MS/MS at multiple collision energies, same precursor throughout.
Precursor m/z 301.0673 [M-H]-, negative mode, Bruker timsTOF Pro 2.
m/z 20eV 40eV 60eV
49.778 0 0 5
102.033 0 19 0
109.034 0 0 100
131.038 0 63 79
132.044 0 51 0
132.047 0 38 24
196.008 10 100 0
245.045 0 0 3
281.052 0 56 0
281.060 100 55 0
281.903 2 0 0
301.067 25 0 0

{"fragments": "281.060 C12H13N2O4S-; 132.044 C8H6NO-; 131.038 C8H5NO-", "formula": "C12H15FN2O4S", "smiles": "CC(=O)Nc1cc(S(=O)(=O)NC2CCOC2)ccc1F"}
